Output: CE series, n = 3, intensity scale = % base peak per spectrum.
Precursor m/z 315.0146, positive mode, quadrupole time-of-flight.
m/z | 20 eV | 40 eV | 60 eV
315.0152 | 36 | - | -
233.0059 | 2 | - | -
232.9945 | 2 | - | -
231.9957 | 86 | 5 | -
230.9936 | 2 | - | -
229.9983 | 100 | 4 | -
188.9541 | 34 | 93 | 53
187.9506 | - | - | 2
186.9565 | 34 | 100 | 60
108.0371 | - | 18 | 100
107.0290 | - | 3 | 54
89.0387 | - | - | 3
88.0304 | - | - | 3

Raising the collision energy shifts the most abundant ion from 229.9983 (C9H10BrFN+) to 108.0371 (C7H5F+).
Which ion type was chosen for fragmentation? [M+H-NH3]+
Fragment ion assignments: 229.9983 C9H10BrFN+; 186.9565 C7H5BrF+; 108.0371 C7H5F+; 107.0290 C7H4F+
Anyone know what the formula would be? C12H15BrFN3O2
Inferred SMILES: CN(CCC(=O)NC(N)=O)Cc1cc(Br)ccc1F
